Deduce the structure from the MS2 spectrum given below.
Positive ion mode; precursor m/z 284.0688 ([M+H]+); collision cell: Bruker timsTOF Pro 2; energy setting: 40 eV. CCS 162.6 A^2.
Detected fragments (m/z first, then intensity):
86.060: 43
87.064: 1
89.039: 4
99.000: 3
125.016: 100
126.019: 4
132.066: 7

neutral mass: 283.0611
precursor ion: C13H15ClNO4+
fragments: 132.066 C5H10NO3+; 125.016 C7H6Cl+; 89.039 C7H5+; 86.060 C4H8NO+
diagnostic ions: 125.016 = chlorobenzyl
formula: C13H14ClNO4
rdbe: 7
groups: carboxylic acid; amide; benzene ring; morpholine; aryl chloride
smiles: O=C(O)C1COCCN1C(=O)Cc1cccc(Cl)c1
